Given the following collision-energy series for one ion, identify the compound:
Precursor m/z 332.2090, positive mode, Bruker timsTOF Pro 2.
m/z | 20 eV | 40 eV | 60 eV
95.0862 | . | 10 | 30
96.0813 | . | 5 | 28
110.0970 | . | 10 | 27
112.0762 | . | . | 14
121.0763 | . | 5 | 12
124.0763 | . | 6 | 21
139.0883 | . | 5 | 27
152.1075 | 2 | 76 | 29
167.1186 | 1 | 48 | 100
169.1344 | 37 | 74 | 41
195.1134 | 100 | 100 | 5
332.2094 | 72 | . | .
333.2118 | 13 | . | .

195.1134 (C10H15N2O2+) dominates at low energy and 167.1186 (C9H15N2O+) at high energy.
In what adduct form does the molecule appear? [M+H]+. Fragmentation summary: 195.1134 C10H15N2O2+, 169.1344 C9H17N2O+, 167.1186 C9H15N2O+, 152.1075 C9H14NO+, 139.0883 C7H11N2O+, 124.0763 C7H10NO+, 121.0763 C7H9N2+, 112.0762 C6H10NO+. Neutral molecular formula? C17H25N5O2. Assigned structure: CN1CCC2(CCN(C(=O)NC3CCc4[nH]ncc4C3)CC2)C1=O.
